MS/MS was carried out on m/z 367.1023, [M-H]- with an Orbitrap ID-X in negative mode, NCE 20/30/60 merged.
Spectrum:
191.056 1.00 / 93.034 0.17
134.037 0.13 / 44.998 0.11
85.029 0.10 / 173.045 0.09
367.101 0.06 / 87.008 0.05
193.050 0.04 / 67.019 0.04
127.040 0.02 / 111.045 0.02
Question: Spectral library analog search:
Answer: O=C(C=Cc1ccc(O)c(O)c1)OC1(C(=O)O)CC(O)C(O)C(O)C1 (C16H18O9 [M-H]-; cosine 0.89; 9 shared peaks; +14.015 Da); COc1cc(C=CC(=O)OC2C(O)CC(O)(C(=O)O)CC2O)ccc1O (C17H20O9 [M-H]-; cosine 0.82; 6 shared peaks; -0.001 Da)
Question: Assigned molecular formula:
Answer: C17H20O9
Question: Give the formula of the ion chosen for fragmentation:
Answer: C17H19O9-
Question: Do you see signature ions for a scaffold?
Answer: 191.056 = quinate
Question: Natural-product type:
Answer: Shikimates and Phenylpropanoids / Phenylpropanoids (C6-C3)
Question: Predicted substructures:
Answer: carboxylic acid, ester, phenol, alcohol, methoxy, benzene ring
Question: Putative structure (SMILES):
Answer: COc1cc(C=CC(=O)OC2CC(O)(C(=O)O)CC(O)C2O)ccc1O
